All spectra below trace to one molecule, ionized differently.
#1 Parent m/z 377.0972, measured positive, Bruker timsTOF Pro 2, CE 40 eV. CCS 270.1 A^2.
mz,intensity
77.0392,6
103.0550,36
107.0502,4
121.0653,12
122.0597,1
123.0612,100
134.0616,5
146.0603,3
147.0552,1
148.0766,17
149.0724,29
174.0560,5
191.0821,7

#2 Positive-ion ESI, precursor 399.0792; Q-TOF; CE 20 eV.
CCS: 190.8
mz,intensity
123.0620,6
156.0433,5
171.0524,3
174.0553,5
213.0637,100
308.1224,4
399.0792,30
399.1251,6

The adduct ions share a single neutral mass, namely 376.0899 from 377.0972 as [M+H]+, 376.0900 from 399.0792 as [M+Na]+.
{"formula": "C18H17FN2O4S", "fragments": "from the [M+H]+ precursor, 123.0612 C8H8F+", "name": "5-{[1-(2-fluorophenyl)ethanesulfonyl]methyl}-3-(4-methoxyphenyl)-1,2,4-oxadiazole", "smiles": "O=S(=O)(Cc1nc(-c2ccc(OC)cc2)no1)C(C)c1ccccc1F"}
